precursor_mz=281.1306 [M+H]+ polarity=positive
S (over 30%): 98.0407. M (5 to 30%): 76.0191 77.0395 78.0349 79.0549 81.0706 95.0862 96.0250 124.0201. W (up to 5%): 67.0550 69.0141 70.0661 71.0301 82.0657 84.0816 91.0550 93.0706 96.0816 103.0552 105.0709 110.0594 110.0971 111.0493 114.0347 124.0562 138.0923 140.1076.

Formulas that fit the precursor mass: C12H22FO4P (-2.3 ppm), C14H17FN2O3 (+3.6 ppm), C14H17F5 (-6.1 ppm); 25 CHNOPSFCl formulas within 10 ppm. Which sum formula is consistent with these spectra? C14H17FN2O3. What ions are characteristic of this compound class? 84.0816 = tetrahydropyridinium (piperidine type). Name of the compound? 3-[1-(3-fluoropyridine-4-carbonyl)piperidin-2-yl]propanoic acid. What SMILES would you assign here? O=C(O)CCC1CCCCN1C(=O)c1ccncc1F. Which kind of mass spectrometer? Bruker timsTOF Pro 2. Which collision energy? 60 eV.
